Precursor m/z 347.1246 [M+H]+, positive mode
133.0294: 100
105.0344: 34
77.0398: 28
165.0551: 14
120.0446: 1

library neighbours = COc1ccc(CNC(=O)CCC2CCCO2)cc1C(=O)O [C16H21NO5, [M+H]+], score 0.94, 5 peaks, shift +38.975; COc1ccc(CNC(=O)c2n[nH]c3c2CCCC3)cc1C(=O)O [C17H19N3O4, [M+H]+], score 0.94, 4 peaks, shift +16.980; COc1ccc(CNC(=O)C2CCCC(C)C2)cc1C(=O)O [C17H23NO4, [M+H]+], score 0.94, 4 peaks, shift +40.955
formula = C17H18N2O6
groups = carboxylic acid; amide; methoxy; benzene ring
smiles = C1(c2ocnc2C(=O)NCc2ccc(OC)c(C(=O)O)c2)CCCO1
name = 2-methoxy-5-({[5-(oxolan-2-yl)-1,3-oxazol-4-yl]formamido}methyl)benzoic acid
instrument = Bruker timsTOF Pro 2
collision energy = 60 eV
ccs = 177.9
